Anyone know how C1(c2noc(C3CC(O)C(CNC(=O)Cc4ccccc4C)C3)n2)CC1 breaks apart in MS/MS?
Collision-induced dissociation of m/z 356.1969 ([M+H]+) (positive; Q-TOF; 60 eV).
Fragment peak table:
peakList <- data.frame(MZ = c(122.061, 107.049, 105.070, 103.054, 79.054, 77.038),
  abundance = c(2, 13, 100, 9, 42, 36),
  assignment = c("C7H8NO+", NA, "C8H9+", "C8H7+", "C6H7+", "C6H5+"))
CCS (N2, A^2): 188.9
